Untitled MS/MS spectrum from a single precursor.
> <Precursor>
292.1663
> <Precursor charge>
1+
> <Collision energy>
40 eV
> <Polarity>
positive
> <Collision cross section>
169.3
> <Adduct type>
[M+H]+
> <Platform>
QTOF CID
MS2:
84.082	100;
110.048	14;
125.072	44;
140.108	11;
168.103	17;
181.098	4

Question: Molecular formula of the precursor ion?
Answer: C15H22N3O3+
Question: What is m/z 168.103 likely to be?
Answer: C9H14NO2+
Question: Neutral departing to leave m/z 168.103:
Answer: C6H8N2O
Question: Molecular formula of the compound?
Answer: C15H21N3O3
Question: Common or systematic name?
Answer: N-(4-methoxypyridin-3-yl)-1-propanoylpiperidine-2-carboxamide
Question: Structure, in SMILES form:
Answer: CCC(=O)N1CCCCC1C(=O)Nc1cnccc1OC
